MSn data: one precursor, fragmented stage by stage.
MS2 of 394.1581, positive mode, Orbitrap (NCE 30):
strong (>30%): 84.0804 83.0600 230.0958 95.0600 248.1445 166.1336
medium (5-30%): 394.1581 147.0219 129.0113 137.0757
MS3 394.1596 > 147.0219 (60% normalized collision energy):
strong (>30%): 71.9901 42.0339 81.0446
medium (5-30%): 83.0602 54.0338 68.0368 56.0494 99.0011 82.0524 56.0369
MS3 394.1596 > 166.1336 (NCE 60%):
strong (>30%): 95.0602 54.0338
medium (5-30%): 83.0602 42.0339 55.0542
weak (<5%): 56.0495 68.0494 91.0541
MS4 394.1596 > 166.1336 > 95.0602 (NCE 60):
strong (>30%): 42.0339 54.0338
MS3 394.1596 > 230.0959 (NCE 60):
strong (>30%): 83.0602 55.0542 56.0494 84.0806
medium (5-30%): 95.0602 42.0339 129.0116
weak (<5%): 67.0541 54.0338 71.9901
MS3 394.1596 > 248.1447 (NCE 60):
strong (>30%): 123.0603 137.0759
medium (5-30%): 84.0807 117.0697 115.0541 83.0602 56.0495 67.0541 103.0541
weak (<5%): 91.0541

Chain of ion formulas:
C19H25FN3O3S+ -(C15H18FNO)-> C4H7N2O2S+
C19H25FN3O3S+ -(C10H9FO)-> C9H16N3O2S+
C19H25FN3O3S+ -(C4H6N2O2S)-> C15H19FNO+
Adduct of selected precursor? [M+H]+. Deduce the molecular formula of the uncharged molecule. C19H24FN3O3S. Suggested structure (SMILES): Cc1cc(CCC(=O)N2CCC(S(=O)(=O)c3nccn3C)CC2)ccc1F.
